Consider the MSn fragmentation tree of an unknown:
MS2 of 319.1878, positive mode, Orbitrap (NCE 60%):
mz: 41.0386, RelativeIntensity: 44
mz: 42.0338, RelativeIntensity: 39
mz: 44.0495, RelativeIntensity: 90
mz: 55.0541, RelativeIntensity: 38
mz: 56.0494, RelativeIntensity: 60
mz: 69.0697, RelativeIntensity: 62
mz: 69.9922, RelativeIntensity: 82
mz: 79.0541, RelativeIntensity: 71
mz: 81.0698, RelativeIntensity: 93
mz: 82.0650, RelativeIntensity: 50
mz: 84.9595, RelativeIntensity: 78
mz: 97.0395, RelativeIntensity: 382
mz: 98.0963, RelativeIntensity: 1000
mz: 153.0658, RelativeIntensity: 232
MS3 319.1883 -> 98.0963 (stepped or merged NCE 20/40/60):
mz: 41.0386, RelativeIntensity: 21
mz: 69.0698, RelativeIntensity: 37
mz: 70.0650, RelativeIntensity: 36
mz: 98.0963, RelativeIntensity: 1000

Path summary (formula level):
C15H23N6O2+ -(C9H11N5O2)-> C6H12N+
Adduct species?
[M+H]+
Give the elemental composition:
C15H22N6O2
Identify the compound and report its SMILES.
CC(C)c1cc(NC(=O)N2CCC(Cn3ccnn3)CC2)no1
